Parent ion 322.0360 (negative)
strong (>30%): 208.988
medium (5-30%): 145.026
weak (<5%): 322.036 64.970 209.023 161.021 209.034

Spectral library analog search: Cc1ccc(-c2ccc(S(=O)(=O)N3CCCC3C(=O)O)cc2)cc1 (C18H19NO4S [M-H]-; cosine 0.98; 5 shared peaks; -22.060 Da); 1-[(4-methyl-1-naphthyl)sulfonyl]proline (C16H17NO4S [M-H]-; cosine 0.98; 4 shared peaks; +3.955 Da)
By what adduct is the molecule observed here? [M-H]-
Molecular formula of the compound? C12H12F3NO4S
Record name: 1-[3-(trifluoromethyl)benzenesulfonyl]pyrrolidine-2-carboxylic acid
Report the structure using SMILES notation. O=C(O)C1CCCN1S(=O)(=O)c1cccc(C(F)(F)F)c1
Which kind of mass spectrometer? Orbitrap ID-X
CE: NCE 30%
